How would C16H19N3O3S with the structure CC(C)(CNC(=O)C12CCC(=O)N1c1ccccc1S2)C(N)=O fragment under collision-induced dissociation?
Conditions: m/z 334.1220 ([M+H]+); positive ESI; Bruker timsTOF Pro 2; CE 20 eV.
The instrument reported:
strong (>30%): 190.0331 317.0958
medium (5-30%): 128.0712 318.0933
weak (<5%): 100.0758 192.0268 289.1027
